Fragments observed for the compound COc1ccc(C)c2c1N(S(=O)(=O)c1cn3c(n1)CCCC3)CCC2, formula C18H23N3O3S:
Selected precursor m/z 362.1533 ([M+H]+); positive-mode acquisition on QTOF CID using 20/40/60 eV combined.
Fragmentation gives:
117.0701 <4.7> [C9H9+], 144.0809 <2.0> [C10H10N+], 145.0653 <5.4> [C10H9O+], 146.0624 <2.0>, 147.0682 <3.4> [C9H9NO+], 162.0919 <73.5> [C10H12NO+], 176.1074 <4.1> [C11H14NO+], 177.1154 <100.0> [C11H15NO+], 362.1529 <7.0> [C18H24N3O3S+]
